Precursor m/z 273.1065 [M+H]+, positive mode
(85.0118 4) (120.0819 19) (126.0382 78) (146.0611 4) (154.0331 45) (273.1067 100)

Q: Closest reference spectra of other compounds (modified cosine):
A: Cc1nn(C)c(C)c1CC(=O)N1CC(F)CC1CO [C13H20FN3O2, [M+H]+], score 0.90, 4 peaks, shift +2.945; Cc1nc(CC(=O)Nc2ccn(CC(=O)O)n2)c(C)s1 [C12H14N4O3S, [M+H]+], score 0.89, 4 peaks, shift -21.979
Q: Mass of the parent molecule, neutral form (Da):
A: 272.0983
Q: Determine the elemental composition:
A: C15H16N2OS
Q: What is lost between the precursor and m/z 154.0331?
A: C8H9N
Q: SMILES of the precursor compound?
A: Cc1nc(CC(=O)N2CCc3ccccc32)c(C)s1
Q: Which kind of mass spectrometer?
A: Bruker timsTOF Pro 2
Q: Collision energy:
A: 20 eV
Q: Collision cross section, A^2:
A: 164.0
